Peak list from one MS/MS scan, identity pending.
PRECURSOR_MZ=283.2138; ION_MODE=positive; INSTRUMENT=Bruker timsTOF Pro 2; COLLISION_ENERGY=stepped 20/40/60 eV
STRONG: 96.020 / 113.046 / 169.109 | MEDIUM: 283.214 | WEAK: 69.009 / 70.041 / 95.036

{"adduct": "[M+H]+", "formula": "C14H26N4O2", "groups": "amide, alcohol", "name": "1-tert-butyl-N-(4-hydroxy-2,3,3-trimethylbutan-2-yl)-1H-1,2,4-triazole-3-carboxamide", "smiles": "CC(C)(C)n1cnc(C(=O)NC(C)(C)C(C)(C)CO)n1"}
